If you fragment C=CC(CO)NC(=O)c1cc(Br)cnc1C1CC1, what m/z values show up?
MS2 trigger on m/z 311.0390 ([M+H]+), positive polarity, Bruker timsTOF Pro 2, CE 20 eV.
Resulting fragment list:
S, over 30%: m/z 223.971 [C9H7BrNO+] / 240.997 [C9H10BrN2O+] / 311.039 [C13H16BrN2O2+]
M, 5 to 30%: m/z 195.977 [C8H7BrN+] / 222.987 [C9H8BrN2+]
W, up to 5%: m/z 293.030 [C13H14BrN2O+] / 294.012 [C13H13BrNO2+]
